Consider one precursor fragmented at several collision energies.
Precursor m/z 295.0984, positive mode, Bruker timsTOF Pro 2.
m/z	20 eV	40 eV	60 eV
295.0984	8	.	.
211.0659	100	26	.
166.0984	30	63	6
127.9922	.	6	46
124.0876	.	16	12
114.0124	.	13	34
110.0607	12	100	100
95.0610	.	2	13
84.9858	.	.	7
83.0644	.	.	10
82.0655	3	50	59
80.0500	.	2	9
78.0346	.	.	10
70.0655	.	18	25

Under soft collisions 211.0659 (C8H11N4OS+) leads; under hard collisions 110.0607 (C6H8NO+) leads.
Precursor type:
[M+H]+
Which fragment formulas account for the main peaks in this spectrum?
211.0659 C8H11N4OS+, 166.0984 C8H12N3O+, 127.9922 C3H2N3OS+, 124.0876 C6H10N3+, 114.0124 C3H4N3S+, 110.0607 C6H8NO+, 95.0610 C5H7N2+, 82.0655 C5H8N+
Give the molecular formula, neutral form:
C11H14N6O2S
Structure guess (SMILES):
Cc1nc(C2CCCN2CC(=O)Nc2nncs2)no1
